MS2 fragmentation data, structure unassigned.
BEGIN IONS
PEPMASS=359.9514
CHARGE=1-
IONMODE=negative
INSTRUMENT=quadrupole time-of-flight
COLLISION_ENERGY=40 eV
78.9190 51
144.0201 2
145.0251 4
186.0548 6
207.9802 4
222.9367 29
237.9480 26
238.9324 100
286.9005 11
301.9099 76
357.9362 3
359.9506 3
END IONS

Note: [M-H]- assumed; M = 359.9514 + 1.0073 = 360.9587 Da.
Elemental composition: C10H11BrF3NO3S, -2.3 ppm, RDBE 4.
Candidate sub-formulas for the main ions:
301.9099 C7H4BrF3NO2S-, loss of C3H6O
286.9005 C7H3BrF3O2S-, loss of C3H7NO
222.9367 C7H3BrF3-, loss of C3H7NO3S
145.0251 C7H4F3-, loss of C3H6BrNO3S
78.9190 Br-, loss of C10H10F3NO3S; bromide
Q: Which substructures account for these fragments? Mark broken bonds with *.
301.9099 *NS(=O)(=O)c1ccc(Br)c(C(F)(F)F)c1
286.9005 *S(=O)(=O)c1ccc(Br)c(C(F)(F)F)c1
222.9367 *c1ccc(Br)c(C(F)(F)F)c1
145.0251 *c1ccc(*)c(C(F)(F)F)c1
Match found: C10H11BrF3NO3S / CC(CO)NS(=O)(=O)c1ccc(Br)c(C(F)(F)F)c1
